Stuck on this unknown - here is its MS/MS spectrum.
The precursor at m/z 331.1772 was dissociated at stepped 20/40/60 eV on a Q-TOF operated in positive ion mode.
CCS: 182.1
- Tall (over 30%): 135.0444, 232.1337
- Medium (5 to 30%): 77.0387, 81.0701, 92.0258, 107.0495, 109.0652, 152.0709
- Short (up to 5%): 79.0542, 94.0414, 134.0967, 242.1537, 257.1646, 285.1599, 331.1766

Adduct [M+H]+ -> M = 331.1772 - 1.0073 = 330.1699 Da
The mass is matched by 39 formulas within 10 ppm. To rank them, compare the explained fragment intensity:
C17H22N4O3 +2.2 ppm, 100%
C11H23N8O2P +5.3 ppm, 100%
C10H19FN10O2 +6.9 ppm, 100%
C12H20F2N8O -8.8 ppm, 100%
C15H21F3N4O +9.6 ppm, 99%
Rather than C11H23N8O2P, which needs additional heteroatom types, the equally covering C17H22N4O3 is selected (+2.2 ppm, RDBE 9).
Can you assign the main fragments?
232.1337 C14H18NO2+, loss of C3H5N3O
152.0709 C8H10NO2+, loss of C9H13N3O
135.0444 C8H7O2+, loss of C9H16N4O; methylenedioxybenzyl or methoxybenzoyl
107.0495 C7H7O+, loss of C10H16N4O2
77.0387 C6H5+, loss of C11H18N4O3; phenyl
Explained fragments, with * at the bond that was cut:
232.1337 *C1CCCCC1NC(=O)c1ccc(OC)cc1
152.0709 *NC(=O)c1ccc(OC)cc1
135.0444 *C(=O)c1ccc(OC)cc1
107.0495 *c1ccc(OC)cc1
The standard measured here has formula C17H22N4O3 and structure COc1ccc(C(=O)NC2CCCCC2n2cc(CO)nn2)cc1.
